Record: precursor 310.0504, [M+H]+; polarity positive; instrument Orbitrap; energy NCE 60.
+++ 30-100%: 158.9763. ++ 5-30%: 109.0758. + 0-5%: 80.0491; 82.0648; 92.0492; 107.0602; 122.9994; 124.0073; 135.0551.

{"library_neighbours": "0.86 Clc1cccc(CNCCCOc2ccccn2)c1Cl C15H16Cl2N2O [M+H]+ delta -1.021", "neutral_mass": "309.0436", "candidate_formulas": "C14H13Cl2N3O (-1.4 ppm), C10H13F2N3O2S2 (+4.5 ppm), C12H11F4NO2S (-5.0 ppm); 35 CHNOPSFCl formulas within 5 ppm", "formula": "C14H13Cl2N3O", "precursor_ion": "C14H14Cl2N3O+", "fragments": "158.9763 C7H5Cl2+; 135.0551 C7H7N2O+; 122.9994 C7H4Cl+; 109.0758 C6H9N2+; 107.0602 C6H7N2+", "smiles": "Cc1ncnc(C(=O)NCc2ccc(Cl)cc2Cl)c1C"}
